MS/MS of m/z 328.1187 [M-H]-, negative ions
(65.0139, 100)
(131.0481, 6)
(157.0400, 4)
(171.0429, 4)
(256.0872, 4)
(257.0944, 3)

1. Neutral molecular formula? C19H15N5O
2. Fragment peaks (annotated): 257.0944 C17H11N3-, 256.0872 C17H10N3-
3. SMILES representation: Cc1cccc(-c2cc3nc(-c4ccc(C)o4)c(C#N)c(N)n3n2)c1
4. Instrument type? Orbitrap ID-X
5. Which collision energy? NCE 60
